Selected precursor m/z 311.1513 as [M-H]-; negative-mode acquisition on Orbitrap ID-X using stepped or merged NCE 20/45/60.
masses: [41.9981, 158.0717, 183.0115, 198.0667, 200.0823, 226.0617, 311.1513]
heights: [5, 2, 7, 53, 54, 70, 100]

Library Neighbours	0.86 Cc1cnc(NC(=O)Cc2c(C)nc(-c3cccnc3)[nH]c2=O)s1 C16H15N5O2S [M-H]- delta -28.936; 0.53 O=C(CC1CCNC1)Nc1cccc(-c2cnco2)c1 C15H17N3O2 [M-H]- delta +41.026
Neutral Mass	312.1586
Candidate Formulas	C17H20N4O2 (-0.2 ppm), C9H22ClFN8O (-1.1 ppm), C17H28OS2 (+1.3 ppm), C10H20N10S (-2.4 ppm); 17 CHNOPSFCl formulas within 5 ppm
Formula	C17H20N4O2
Fragments	226.0617 C12H8N3O2-; 200.0823 C11H10N3O-; 198.0667 C11H8N3O-; 41.9981 CNO-
Smiles	Cc1nc(-c2cccnc2)[nH]c(=O)c1CC(=O)NC(C)C1CC1
